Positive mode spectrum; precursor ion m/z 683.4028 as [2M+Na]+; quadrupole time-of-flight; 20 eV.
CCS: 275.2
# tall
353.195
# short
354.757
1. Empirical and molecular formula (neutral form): C18H26N4O2
